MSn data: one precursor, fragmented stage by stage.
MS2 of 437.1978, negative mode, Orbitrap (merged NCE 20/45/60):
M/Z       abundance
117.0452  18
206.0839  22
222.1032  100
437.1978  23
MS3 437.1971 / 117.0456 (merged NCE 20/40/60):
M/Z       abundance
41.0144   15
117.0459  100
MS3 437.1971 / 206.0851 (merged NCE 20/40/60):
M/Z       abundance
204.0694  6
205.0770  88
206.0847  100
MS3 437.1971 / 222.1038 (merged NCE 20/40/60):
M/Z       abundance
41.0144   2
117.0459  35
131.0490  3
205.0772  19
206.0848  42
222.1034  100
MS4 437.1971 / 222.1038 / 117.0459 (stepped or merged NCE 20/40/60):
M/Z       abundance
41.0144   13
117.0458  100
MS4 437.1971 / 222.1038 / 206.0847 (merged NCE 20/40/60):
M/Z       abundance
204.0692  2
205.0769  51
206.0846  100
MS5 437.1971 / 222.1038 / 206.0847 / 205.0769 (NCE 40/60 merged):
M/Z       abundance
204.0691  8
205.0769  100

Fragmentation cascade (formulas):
C27H25N4O2-, minus C20H20N2O2 gives C7H5N2-
C27H25N4O2-, minus C13H15N2O2 gives C14H10N2-
C27H25N4O2-, minus C13H13NO2 gives C14H12N3-, minus C7H7N gives C7H5N2-
C27H25N4O2-, minus C13H13NO2 gives C14H12N3-, minus H2N gives C14H10N2-, minus H gives C14H9N2-
Which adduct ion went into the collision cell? [M-H]-. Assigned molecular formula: C27H26N4O2. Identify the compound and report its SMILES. COCCn1cc(CC(=O)NC(c2ccccc2)c2nc3ccccc3[nH]2)c2ccccc21. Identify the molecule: N-[1H-benzimidazol-2-yl(phenyl)methyl]-2-[1-(2-methoxyethyl)-1H-indol-3-yl]acetamide.
